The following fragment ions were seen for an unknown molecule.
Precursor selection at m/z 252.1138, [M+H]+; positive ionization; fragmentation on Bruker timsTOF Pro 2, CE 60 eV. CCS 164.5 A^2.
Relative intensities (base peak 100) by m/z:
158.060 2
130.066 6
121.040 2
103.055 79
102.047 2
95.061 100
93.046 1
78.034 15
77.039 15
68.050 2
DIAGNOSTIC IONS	77.039 = phenyl
FORMULA	C15H13N3O
RDBE	11
SMILES	Cc1ccc2cc(C(=O)Nc3ccncc3)[nH]c2c1
NAME	6-methyl-N-(pyridin-4-yl)-1H-indole-2-carboxamide
